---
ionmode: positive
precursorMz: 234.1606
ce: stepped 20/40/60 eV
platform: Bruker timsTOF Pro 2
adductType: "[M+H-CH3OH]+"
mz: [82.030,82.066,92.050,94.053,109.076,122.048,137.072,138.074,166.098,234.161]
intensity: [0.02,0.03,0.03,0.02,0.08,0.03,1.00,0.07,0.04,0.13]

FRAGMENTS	166.098 C8H12N3O+; 137.072 C7H9N2O+; 109.076 C6H9N2+; 92.050 C6H6N+; 82.066 C5H8N+
FORMULA	C14H23N3O2
RDBE	5
SMILES	CCc1nn(C)cc1C(=O)N1CCC(C)(OC)CC1
